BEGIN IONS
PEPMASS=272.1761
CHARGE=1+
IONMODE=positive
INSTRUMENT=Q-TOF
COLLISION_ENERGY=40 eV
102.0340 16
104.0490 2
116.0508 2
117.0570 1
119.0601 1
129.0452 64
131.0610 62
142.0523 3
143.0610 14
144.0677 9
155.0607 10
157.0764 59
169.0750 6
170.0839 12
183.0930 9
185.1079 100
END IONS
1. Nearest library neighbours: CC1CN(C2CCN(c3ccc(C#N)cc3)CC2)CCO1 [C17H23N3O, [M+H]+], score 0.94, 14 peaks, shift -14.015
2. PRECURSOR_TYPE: [M+H]+
3. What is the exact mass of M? 271.1685
4. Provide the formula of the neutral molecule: C16H21N3O
5. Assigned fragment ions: 185.1079 C12H13N2+; 131.0610 C8H7N2+; 129.0452 C8H5N2+
6. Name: 4-(4-{[(1s,3s)-3-hydroxycyclobutyl]amino}piperidin-1-yl)benzonitrile
7. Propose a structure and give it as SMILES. N#Cc1ccc(N2CCC(NC3CC(O)C3)CC2)cc1
